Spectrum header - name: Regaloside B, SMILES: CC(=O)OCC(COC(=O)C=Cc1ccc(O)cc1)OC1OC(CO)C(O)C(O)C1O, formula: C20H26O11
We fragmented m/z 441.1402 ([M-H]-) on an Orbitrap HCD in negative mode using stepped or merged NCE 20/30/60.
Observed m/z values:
59.013(24) [C2H3O2-]  117.034(15) [C8H5O-]  119.050(37) [C8H7O-]  145.029(100) [C9H5O2-]  163.039(62) [C9H7O3-]  381.118(42) [C18H21O9-]
399.129(6) [C18H23O10-]  441.140(36) [C20H25O11-]
